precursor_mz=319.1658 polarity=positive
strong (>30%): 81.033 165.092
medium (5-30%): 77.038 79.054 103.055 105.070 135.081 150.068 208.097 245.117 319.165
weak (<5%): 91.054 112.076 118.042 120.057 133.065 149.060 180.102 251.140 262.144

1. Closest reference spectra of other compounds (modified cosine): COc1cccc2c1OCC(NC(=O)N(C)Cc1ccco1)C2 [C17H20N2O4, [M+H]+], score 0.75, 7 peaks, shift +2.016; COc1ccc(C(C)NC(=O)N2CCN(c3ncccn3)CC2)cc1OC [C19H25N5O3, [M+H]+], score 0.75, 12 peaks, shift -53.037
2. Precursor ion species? [M+H]+
3. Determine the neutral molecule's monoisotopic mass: 318.1580
4. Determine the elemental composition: C17H22N2O4
5. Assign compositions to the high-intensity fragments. 208.097 C11H14NO3+, 165.092 C10H13O2+, 81.033 C5H5O+
6. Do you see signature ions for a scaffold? 91.054 = benzyl/tropylium, 77.038 = phenyl
7. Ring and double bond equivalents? 8
8. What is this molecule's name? 1-[2-(2,4-dimethoxyphenyl)ethyl]-3-[(furan-2-yl)methyl]-3-methylurea
9. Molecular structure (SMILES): COc1ccc(CCNC(=O)N(C)Cc2ccco2)c(OC)c1
10. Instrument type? Bruker timsTOF Pro 2
11. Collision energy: stepped 20/40/60 eV
12. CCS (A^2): 172.3
